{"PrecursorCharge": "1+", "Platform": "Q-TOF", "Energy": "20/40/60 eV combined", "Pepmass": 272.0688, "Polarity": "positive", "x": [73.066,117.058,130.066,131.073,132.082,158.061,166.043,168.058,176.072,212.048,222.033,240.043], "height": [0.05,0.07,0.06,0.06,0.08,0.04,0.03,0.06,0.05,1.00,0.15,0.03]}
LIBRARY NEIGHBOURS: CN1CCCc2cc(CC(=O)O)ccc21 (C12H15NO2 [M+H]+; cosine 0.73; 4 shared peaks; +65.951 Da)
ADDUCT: [M+H]+
NEUTRAL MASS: 271.0611
CANDIDATE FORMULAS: C12H14ClNO4 (+1.4 ppm), C9H16F2NO2PS (+2.9 ppm), C14H5N7 (+3.2 ppm); 30 CHNOPSFCl formulas within 10 ppm
FORMULA: C12H14ClNO4
SMILES: COC(C)(C)C(=O)Nc1ccc(Cl)c(C(=O)O)c1
